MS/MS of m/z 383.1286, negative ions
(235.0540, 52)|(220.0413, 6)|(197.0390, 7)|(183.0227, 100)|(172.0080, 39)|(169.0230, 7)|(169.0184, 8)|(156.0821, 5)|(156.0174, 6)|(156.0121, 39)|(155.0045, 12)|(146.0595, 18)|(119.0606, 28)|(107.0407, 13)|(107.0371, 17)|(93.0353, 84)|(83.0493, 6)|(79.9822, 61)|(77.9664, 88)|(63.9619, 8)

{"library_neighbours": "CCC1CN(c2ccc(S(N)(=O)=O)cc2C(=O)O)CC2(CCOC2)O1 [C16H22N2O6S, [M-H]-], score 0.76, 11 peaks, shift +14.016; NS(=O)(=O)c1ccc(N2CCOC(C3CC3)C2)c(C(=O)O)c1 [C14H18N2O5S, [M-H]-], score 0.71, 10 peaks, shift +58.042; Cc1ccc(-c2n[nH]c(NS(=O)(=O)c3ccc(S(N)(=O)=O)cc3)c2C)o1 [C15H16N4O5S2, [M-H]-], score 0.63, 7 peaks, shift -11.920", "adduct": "[M-H]-", "neutral_mass": "384.1355", "formula": "C17H24N2O6S", "precursor_ion": "C17H23N2O6S-", "fragments": "235.0540 C11H11N2O2S-; 183.0227 C7H7N2O2S-; 172.0080 C6H6NO3S-; 156.0121 C6H6NO2S-; 146.0595 C9H8NO-; 93.0353 C6H5O-; 79.9822 H2NO2S-; 77.9664 NO2S-", "smiles": "CC1CC2(CCO1)CN(c1ccc(S(N)(=O)=O)cc1C(=O)O)CC(C)O2", "instrument": "Bruker timsTOF Pro 2", "collision_energy": "60 eV", "ccs": "192.6"}
